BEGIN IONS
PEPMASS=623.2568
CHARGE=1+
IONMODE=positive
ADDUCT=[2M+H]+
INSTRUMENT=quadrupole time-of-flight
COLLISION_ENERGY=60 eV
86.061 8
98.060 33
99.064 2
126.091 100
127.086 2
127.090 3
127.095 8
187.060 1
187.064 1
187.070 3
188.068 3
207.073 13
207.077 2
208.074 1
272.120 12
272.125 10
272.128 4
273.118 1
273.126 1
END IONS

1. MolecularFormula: C15H16F3N3O
2. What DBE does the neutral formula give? 8
3. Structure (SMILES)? N#Cc1ccc(C(F)(F)F)c(NCCCN2CCCC2=O)c1
